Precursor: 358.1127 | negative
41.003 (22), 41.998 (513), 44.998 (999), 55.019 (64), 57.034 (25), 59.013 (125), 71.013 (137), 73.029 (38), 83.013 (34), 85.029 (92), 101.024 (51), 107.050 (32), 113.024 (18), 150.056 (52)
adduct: [M+HCOO]-
formula: C14H19NO7
precursor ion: C15H20NO9-
fragments: 85.029 C4H5O2-, 71.013 C3H3O2-, 59.013 C2H3O2-, 44.998 CHO2-, 41.998 CNO-
class: Lipids and lipid-like molecules > Fatty Acyls > Fatty acyl glycosides
groups: amide, alcohol, glycoside, benzene ring
smiles: NC(=O)C(OC1OC(CO)C(O)C(O)C1O)c1ccccc1
name: (2R)-2-phenyl-2-[(2S,3R,4S,5S,6R)-3,4,5-trihydroxy-6-(hydroxymethyl)oxan-2-yl]oxyacetamide
instrument: Orbitrap ID-X
collision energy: NCE 60
